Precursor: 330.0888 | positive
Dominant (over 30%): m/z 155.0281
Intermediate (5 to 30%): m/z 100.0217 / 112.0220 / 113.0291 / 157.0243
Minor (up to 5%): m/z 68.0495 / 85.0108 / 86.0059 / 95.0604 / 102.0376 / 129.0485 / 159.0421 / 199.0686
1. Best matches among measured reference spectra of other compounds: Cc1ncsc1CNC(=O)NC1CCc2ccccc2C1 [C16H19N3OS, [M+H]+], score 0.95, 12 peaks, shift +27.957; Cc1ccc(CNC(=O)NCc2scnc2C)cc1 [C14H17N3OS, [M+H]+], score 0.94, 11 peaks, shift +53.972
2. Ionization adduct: [M+H]+
3. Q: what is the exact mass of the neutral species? 329.0810
4. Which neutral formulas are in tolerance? C16H12FN3O4 (+1.0 ppm), C14H14F3N3OS (+1.7 ppm), C10H21FN3O2PS2 (+5.6 ppm), C15H15F3NO2P (+6.9 ppm), C16H13ClFN5 (-8.6 ppm); 73 CHNOPSFCl formulas within 10 ppm
5. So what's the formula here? C14H14F3N3OS
6. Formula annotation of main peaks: 155.0281 C6H7N2OS+; 113.0291 C5H7NS+; 112.0220 C5H6NS+; 100.0217 C4H6NS+
7. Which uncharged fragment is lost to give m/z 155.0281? C8H8F3N
8. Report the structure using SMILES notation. Cc1ncsc1CNC(=O)NCc1cccc(C(F)(F)F)c1
9. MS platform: Bruker timsTOF Pro 2
10. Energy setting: 40 eV
11. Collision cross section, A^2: 166.5
